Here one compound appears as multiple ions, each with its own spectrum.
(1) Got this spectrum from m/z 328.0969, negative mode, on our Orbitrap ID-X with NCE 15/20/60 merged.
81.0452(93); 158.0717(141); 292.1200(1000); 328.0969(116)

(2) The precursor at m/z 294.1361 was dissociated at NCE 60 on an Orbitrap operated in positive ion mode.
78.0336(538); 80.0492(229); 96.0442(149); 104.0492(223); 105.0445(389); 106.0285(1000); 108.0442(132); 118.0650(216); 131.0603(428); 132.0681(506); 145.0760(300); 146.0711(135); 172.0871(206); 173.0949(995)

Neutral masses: 293.1275 from 328.0969 as [M+Cl]-; 293.1288 from 294.1361 as [M+H]+.
- Provide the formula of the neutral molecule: C16H15N5O
- What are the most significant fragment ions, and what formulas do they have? from the [M+Cl]- precursor, 292.1200 C16H14N5O-; 158.0717 C9H8N3-; 81.0452 C4H5N2-
- Structure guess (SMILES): Cc1nccn1-c1ccc(CNC(=O)c2cccnc2)cn1
